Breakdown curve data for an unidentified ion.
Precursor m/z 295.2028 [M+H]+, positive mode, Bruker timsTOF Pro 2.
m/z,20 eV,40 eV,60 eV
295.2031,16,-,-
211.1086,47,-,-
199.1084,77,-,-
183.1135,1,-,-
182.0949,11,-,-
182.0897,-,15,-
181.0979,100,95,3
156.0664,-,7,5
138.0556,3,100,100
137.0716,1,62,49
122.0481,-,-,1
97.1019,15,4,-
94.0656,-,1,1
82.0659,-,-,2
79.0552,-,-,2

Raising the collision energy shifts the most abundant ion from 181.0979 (C9H13N2O2+) to 138.0556 (C7H8NO2+).
FRAGMENTS: 211.1086 C10H15N2O3+, 199.1084 C9H15N2O3+, 181.0979 C9H13N2O2+, 138.0556 C7H8NO2+, 137.0716 C7H9N2O+, 97.1019 C7H13+
FORMULA: C16H26N2O3
SMILES: CC(C)c1cc(C(=O)N2CCOC(C(C)(C)C)CC2)no1
